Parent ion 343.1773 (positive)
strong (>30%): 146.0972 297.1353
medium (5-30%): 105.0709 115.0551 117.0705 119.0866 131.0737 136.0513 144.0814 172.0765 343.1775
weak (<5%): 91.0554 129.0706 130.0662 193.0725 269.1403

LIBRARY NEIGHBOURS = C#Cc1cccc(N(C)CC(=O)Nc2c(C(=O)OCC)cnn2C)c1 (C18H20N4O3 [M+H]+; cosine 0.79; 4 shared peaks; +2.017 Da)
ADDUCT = [M+H]+
CANDIDATE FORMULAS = C11H28ClN6O2P (+0.1 ppm), C18H22N4O3 (+2.4 ppm), C14H28ClFN2O4 (-6.3 ppm); 46 CHNOPSFCl formulas within 10 ppm
FORMULA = C18H22N4O3
FRAGMENTS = 297.1353 C16H17N4O2+; 172.0765 C11H10NO+; 146.0972 C10H12N+; 136.0513 C6H6N3O+; 117.0705 C9H9+
DIAGNOSTIC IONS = 91.0554 = benzyl/tropylium
SMILES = N(C(=O)CN1CCc2ccccc2C1)c1c(C(=O)OCC)cnn1C
INSTRUMENT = Bruker timsTOF Pro 2
COLLISION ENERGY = stepped 20/40/60 eV
CCS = 181.9
